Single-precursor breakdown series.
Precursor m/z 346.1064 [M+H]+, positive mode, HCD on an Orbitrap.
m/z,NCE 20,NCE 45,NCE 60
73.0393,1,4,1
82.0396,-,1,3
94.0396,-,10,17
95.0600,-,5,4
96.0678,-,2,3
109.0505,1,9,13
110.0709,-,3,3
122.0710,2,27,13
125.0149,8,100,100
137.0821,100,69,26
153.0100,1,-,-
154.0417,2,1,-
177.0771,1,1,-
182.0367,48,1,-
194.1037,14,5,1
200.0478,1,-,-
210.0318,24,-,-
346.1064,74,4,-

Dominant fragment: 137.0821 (C6H9N4+) at low energy, 125.0149 (C7H6Cl+) at high energy.
FRAGMENTS: 194.1037 C8H12N5O+; 182.0367 C9H9ClNO+; 137.0821 C6H9N4+; 125.0149 C7H6Cl+; 109.0505 C4H5N4+; 94.0396 C4H4N3+
FORMULA: C16H16ClN5O2
SMILES: c1(-c2noc(CNC(=O)Cc3ccccc3Cl)n2)cnn(CC)c1
